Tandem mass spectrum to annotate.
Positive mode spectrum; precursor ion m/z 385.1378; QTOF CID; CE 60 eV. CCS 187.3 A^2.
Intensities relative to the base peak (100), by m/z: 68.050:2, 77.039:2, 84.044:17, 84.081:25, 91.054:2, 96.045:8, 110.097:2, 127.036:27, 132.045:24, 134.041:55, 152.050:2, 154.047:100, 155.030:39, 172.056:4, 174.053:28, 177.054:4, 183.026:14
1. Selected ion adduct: [M+H]+
2. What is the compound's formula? C18H19F3N2O4
3. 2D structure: O=C(NC(C(=O)O)c1ccccc1C(F)(F)F)C1CC(=O)N(CC2CC2)C1
